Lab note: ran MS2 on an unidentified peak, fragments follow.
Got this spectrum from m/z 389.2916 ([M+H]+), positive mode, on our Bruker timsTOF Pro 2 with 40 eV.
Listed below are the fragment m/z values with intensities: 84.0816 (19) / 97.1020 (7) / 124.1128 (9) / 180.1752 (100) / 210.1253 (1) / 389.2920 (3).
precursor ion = C22H37N4O2+
fragments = 180.1752 C12H22N+, 124.1128 C8H14N+, 97.1020 C7H13+, 84.0816 C5H10N+
formula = C22H36N4O2
groups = secondary amine; tertiary amine; piperidine
name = N-{[(2R,5S)-5-(3-cyclopropyl-1,2,4-oxadiazol-5-yl)oxolan-2-yl]methyl}-1-(3-methylcyclohexyl)piperidin-4-amine
smiles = CC1CCCC(N2CCC(NCC3CCC(c4nc(C5CC5)no4)O3)CC2)C1
